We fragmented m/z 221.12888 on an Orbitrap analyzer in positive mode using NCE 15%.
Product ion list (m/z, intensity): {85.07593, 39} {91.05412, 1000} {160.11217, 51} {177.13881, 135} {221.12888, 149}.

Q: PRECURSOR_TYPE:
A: [M+H]+
Q: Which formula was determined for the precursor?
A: C12H17N2O2+
Q: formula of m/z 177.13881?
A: C11H17N2+
Q: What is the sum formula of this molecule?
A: C12H16N2O2
Q: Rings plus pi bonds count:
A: 6
Q: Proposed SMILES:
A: NC1CCN(C(=O)OCc2ccccc2)C1
